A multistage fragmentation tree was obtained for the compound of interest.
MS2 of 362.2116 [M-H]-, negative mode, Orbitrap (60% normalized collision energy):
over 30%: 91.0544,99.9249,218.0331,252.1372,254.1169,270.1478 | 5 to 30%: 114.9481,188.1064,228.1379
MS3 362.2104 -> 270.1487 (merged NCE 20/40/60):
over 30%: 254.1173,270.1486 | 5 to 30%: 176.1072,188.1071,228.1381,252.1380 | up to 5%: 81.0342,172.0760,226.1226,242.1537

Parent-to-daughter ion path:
C24H28NO2- -(C7H8)-> C17H20NO2-
What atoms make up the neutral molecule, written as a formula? C24H29NO2
Translate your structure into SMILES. CC1(C)CC(=O)C2=C(C1)NC1=C(C(=O)CC(C)(C)C1)C2Cc1ccccc1
